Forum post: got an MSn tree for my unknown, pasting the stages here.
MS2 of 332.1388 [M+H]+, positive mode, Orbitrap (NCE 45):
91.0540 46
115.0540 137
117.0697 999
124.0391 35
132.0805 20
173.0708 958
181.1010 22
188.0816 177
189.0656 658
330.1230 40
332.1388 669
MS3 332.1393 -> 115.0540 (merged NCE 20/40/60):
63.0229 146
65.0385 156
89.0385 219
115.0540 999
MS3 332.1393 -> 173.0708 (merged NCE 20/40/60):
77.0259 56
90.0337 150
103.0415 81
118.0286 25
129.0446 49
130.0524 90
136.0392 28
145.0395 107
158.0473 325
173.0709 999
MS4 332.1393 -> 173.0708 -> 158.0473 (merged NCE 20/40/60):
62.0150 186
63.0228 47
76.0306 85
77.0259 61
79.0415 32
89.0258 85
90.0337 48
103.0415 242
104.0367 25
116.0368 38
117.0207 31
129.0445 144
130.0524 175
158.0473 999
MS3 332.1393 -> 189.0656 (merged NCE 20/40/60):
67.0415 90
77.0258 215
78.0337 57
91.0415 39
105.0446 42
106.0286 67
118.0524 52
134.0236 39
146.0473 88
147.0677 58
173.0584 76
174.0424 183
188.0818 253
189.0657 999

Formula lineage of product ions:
C20H18N3O2+ -(C11H11N3O2)-> C9H7+
C20H18N3O2+ -(C10H9NO)-> C10H9N2O+ -(CH3)-> C9H6N2O+
FORMULA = C20H17N3O2
SMILES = CCc1nc2cc(-c3noc(C4(c5ccccc5)CC4)n3)ccc2o1
